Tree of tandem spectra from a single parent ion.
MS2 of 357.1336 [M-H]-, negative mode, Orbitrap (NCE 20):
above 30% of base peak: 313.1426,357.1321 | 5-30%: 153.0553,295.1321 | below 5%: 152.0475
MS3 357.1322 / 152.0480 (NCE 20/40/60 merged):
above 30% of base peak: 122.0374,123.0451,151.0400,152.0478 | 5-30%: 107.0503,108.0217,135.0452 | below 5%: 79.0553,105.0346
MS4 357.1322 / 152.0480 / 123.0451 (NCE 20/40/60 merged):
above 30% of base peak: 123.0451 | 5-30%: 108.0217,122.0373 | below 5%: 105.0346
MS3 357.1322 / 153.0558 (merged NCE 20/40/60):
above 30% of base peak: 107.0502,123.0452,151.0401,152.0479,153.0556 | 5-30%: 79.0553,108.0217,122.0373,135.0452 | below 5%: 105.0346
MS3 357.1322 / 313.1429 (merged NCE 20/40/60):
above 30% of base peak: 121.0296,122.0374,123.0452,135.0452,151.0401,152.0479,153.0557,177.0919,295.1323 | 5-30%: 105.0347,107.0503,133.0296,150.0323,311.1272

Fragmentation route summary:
C20H21O6-, minus C12H13O3 gives C8H8O3-, minus CHO gives C7H7O2-
C20H21O6-, minus C12H12O3 gives C8H9O3-
C20H21O6-, minus CO2 gives C19H21O4-
formula: C20H22O6
np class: Polyketides > Diphenyl ethers (DPEs)
smiles: C(Cc1ccc(Oc2c(O)cc(C)cc2CO)c(C(=O)O)c1O)=C(C)C
name: 2-Hydroxy-6-[2-hydroxy-6-(hydroxymethyl)-4-methyl-phenoxy]-3-(3-methylbut-2-enyl)benzoic acid
